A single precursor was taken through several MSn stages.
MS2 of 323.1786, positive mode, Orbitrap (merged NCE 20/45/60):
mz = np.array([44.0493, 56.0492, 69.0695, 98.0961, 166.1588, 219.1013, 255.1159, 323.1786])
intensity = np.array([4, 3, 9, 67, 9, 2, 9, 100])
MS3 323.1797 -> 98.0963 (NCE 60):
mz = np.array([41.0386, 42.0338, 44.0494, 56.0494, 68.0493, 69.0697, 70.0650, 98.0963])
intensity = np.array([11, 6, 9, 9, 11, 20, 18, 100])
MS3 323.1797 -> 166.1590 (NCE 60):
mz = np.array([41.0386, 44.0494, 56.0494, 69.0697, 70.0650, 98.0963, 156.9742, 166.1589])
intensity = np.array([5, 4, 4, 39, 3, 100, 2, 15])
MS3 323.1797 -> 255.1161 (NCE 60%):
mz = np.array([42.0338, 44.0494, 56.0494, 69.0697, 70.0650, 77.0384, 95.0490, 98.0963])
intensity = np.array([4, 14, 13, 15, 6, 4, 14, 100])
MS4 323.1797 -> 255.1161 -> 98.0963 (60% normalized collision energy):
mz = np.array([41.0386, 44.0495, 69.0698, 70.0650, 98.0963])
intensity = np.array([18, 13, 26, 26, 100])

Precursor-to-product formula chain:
C17H27N2O2S+ -(C11H15NO2S)-> C6H12N+
C17H27N2O2S+ -(C6H7NO2S)-> C11H20N+
C17H27N2O2S+ -(C5H8)-> C12H19N2O2S+ -(C6H7NO2S)-> C6H12N+
{"adduct": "[M+H]+", "formula": "C17H26N2O2S", "smiles": "O=S(=O)(NCC1CCN(C2CCCC2)CC1)c1ccccc1"}
